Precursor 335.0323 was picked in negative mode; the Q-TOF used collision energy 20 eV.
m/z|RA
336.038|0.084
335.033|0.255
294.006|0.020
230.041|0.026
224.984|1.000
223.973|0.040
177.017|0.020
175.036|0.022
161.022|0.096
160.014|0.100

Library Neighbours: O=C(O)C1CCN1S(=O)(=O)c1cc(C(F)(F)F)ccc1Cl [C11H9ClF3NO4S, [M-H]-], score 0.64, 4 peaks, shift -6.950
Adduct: [M-H]-
Candidate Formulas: C12H11F3N2O4S (+1.2 ppm), C15H13FN2O2S2 (-2.0 ppm), C11H22Cl2O3S2 (+2.5 ppm); 122 CHNOPSFCl formulas within 10 ppm
Formula: C12H11F3N2O4S
Fragments: 224.984 C7H4F3O3S-; 161.022 C7H4F3O-; 160.014 C7H3F3O-
Smiles: Cc1noc(C)c1NS(=O)(=O)c1cc(O)cc(C(F)(F)F)c1
